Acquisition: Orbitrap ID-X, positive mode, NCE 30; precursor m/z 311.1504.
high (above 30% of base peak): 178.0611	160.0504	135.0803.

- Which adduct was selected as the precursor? [M+H]+
- Formula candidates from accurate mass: C17H18N4O2 (+0.5 ppm), C14H22ClF3N2 (+2.5 ppm), C14H19FN4O3 (-3.2 ppm); 17 CHNOPSFCl formulas within 5 ppm
- Molecular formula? C17H18N4O2
- Connectivity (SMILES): COc1cc(C)cc(CNC(=O)c2cnn3ccc(C)nc23)c1
